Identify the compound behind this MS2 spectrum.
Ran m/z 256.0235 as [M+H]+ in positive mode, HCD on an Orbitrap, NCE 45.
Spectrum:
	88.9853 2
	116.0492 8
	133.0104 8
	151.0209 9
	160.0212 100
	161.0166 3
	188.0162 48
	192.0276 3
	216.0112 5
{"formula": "C11H7F2NO2S", "groups": "carboxylic acid; benzene ring; thiazole", "smiles": "O=C(O)c1sc(-c2ccccc2)nc1C(F)F"}
